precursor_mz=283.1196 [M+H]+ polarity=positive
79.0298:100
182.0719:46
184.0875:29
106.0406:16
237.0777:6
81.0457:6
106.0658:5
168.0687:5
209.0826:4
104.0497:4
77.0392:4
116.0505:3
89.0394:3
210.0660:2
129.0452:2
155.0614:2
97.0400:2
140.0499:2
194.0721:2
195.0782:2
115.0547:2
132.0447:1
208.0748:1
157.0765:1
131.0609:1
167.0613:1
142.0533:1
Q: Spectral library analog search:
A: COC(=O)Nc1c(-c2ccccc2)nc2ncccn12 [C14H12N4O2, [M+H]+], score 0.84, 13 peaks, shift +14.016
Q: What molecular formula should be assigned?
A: C15H14N4O2
Q: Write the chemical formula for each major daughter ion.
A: 237.0777 C13H9N4O+; 209.0826 C12H9N4+; 77.0392 C6H5+
Q: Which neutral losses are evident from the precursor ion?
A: C2H6O (ethanol) to 237.0777
Q: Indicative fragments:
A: 77.0392 = phenyl
Q: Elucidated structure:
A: CCOC(=O)Nc1c(-c2ccccc2)nc2ncccn12
Q: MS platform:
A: Bruker timsTOF Pro 2
Q: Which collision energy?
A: 60 eV
Q: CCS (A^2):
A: 163.7
